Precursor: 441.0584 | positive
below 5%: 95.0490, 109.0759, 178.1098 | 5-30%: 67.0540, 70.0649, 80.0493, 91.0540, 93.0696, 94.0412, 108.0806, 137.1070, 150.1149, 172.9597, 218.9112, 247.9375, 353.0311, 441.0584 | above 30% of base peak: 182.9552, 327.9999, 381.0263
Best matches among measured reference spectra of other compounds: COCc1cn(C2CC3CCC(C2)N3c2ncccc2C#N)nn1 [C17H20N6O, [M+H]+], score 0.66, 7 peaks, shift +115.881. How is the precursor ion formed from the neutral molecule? [M+H]+. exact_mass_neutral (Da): 440.0518. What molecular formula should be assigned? C17H21BrN4O3S. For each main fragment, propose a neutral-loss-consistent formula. 327.9999 C13H15BrNO2S+, 247.9375 C7H7BrNO2S+, 218.9112 C6H4BrO2S+, 93.0696 C7H9+, 67.0540 C5H7+. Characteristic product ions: 70.0649 = pyrrolinium (proline/pyrrolidine immonium). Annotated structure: COCc1cn(C2CC3CCC(C2)N3S(=O)(=O)c2ccccc2Br)nn1. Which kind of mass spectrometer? Orbitrap ID-X. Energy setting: NCE 20/30/60 merged.
